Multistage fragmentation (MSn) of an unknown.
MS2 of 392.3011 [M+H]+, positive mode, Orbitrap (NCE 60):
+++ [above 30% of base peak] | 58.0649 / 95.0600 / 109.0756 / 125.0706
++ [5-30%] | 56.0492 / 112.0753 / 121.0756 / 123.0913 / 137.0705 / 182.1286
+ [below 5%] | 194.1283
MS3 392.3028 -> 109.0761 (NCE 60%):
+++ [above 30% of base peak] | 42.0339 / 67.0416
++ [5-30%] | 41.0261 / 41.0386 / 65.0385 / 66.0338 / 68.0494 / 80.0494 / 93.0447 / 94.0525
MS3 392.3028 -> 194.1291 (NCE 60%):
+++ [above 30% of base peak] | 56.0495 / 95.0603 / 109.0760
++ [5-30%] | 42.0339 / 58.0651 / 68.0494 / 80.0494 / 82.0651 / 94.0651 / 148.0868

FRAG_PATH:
C21H38N5O2+ -(C15H29N3O2)-> C6H9N2+
C21H38N5O2+ -(C11H22N2O)-> C10H16N3O+
{"formula": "C21H37N5O2", "smiles": "CCC1(CC)CCC(NC(=O)NCC2OCCN(C)C2c2cnn(C)c2)CC1", "name": "rac-3-(4,4-diethylcyclohexyl)-1-{[(2R,3R)-4-methyl-3-(1-methyl-1H-pyrazol-4-yl)morpholin-2-yl]methyl}urea"}
